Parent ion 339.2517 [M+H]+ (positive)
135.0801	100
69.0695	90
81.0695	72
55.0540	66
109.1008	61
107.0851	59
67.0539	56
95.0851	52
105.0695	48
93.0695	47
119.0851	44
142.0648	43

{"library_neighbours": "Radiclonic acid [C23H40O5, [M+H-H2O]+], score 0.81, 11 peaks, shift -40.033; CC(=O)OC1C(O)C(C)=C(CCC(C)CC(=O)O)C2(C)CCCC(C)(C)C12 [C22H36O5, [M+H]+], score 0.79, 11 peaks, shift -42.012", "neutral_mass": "338.2457", "candidate_formulas": "C14H35N4O3P (-0.8 ppm), C13H31FN6O3 (+0.8 ppm), C15H35ClN4O2 (-1.3 ppm), C18H36F2OS (-3.2 ppm), C20H34O4 (-3.8 ppm); 8 CHNOPSFCl formulas within 5 ppm", "formula": "C20H34O4", "fragments": "135.0801 C9H11O+; 109.1008 C8H13+; 107.0851 C8H11+; 95.0851 C7H11+; 81.0695 C6H9+; 69.0695 C5H9+; 67.0539 C5H7+; 55.0540 C4H7+", "diagnostic_ions": "69.0695 = prenyl cation", "smiles": "CC1=CC(=O)C2C(C)(C)CCCC2(C)C1CCC(C)(O)C(O)CO", "instrument": "Orbitrap ID-X", "collision_energy": "NCE 60%"}
